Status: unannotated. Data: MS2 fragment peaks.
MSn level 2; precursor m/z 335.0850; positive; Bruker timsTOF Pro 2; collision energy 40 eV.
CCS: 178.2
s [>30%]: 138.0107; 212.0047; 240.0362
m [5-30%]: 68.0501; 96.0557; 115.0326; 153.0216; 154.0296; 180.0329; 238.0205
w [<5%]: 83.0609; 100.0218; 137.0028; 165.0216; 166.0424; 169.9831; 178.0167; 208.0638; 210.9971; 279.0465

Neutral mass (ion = [M+H]+): 335.0850 - 1.0073 = 334.0777 Da.
Considering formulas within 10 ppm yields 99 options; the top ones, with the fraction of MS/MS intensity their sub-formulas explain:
C19H14N2O2S +0.4 ppm, 100%
C9H12F2N8O2S +1.6 ppm, 100%
C12H14N8S2 -1.7 ppm, 100%
C14H15ClN6S +2.9 ppm, 100%
Spectrum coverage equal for C14H15ClN6S and C12H14N8S2. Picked C14H15ClN6S, +2.9 ppm, RDBE 10.
Top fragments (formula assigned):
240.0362 C10H11ClN3S+, loss of C4H5N3
238.0205 C10H9ClN3S+, loss of C4H7N3
212.0047 C8H7ClN3S+, loss of C6H9N3
210.9971 C8H6ClN3S+, loss of C6H10N3
180.0329 C8H7ClN3+, loss of C6H9N3S
96.0557 C4H6N3+, loss of C10H10ClN3S
Which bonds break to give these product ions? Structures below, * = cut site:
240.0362 *Sc1nnc(-c2cccc(Cl)c2)n1CC
238.0205 *Sc1nnc(-c2cccc(Cl)c2)n1CC
212.0047 *Sc1nnc(-c2cccc(Cl)c2)n1*
210.9971 *Sc1nnc(-c2cccc(Cl)c2)n1*
Our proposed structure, CCn1c(SCCc2c[nH]nn2)nnc1-c1cccc(Cl)c1, matches the formula C14H15ClN6S.
